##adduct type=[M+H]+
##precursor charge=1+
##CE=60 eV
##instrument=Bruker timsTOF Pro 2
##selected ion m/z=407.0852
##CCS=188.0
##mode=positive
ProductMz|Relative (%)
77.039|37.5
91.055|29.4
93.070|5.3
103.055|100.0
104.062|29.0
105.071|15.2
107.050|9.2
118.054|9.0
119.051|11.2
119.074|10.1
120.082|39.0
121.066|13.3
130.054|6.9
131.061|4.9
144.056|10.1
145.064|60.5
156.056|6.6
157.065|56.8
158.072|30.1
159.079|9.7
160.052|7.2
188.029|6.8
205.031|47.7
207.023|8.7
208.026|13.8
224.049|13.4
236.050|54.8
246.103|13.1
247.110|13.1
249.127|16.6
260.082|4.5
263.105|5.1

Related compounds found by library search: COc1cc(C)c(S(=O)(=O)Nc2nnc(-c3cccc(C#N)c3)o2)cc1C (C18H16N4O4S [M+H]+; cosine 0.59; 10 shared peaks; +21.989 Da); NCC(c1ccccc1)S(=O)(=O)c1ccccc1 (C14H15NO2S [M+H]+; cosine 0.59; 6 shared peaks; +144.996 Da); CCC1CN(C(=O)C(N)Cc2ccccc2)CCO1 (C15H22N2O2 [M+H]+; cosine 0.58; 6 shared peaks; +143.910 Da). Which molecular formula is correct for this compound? C17H18N4O4S2. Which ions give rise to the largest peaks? 236.050 C10H10N3O2S+, 120.082 C8H10N+, 103.055 C8H7+. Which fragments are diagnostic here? 91.055 = benzyl/tropylium; 77.039 = phenyl. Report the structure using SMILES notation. CS(=O)(=O)c1ccc2ncnc(NCCc3ccc(S(N)(=O)=O)cc3)c2c1. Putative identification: 4-{2-[(6-methanesulfonylquinazolin-4-yl)amino]ethyl}benzene-1-sulfonamide.
